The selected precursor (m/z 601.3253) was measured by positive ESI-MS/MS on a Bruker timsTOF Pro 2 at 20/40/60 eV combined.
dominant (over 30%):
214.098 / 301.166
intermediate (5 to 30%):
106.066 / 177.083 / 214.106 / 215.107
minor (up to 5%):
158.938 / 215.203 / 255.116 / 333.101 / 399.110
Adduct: [2M+H]+
Formula: C16H20N4O2
Groups: amide, tertiary amine, benzene ring, morpholine, pyrazole
Smiles: Cc1cc(C(=O)Nc2ccc(CN3CCOCC3)cc2)[nH]n1
